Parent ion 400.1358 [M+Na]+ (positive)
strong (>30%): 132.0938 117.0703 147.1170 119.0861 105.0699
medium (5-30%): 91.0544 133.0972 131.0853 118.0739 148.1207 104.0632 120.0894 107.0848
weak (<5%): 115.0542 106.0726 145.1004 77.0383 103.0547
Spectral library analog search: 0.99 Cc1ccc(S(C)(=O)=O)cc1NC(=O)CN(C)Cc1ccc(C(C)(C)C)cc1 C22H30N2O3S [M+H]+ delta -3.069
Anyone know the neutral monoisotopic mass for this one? 377.1461
Elemental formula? C20H24FNO3S
Write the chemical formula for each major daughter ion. 147.1170 C11H15+; 132.0938 C10H12+; 131.0853 C10H11+; 119.0861 C9H11+; 117.0703 C9H9+; 115.0542 C9H7+; 91.0544 C7H7+
Which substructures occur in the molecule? amide, sulfone, benzene ring, aryl fluoride
Annotated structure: CC(C)(C)c1ccc(CS(=O)(=O)C(C)C(=O)Nc2ccccc2F)cc1
Substance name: 2-[(4-tert-butylphenyl)methanesulfonyl]-N-(2-fluorophenyl)propanamide
MS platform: Bruker timsTOF Pro 2
Which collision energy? 60 eV
CCS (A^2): 195.6
